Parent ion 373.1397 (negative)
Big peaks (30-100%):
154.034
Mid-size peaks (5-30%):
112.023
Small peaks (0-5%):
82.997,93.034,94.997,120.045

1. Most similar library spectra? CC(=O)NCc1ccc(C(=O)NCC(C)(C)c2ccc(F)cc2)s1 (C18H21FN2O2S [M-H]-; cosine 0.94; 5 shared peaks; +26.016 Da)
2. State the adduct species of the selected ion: [M-H]-
3. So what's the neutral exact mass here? 374.1464
4. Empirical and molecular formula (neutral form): C20H23FN2O2S
5. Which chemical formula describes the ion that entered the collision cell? C20H22FN2O2S-
6. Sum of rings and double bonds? 10
7. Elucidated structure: CC(=O)NCc1ccc(C(=O)NCC2(c3ccc(F)cc3)CCCC2)s1
8. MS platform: Bruker timsTOF Pro 2
9. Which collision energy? 40 eV
10. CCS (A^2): 198.7
